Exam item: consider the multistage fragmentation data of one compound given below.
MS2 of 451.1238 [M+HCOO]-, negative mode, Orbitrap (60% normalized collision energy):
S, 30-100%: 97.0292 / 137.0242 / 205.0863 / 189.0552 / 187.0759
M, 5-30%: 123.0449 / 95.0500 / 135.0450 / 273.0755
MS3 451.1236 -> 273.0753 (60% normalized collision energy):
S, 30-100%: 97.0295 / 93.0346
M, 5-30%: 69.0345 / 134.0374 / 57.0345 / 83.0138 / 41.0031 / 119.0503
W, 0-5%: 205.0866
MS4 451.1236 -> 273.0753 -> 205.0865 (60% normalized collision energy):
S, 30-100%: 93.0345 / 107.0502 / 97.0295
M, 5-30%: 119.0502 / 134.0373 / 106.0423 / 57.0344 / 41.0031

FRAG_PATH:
C21H23O11- -(C6H10O6)-> C15H13O5- -(C3O2)-> C12H13O3-
- State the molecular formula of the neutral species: C20H22O9
- Propose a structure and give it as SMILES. OCC1OC(Oc2cc(O)c3c(c2)OC(c2ccc(O)cc2)C(O)C3)C(O)C1O
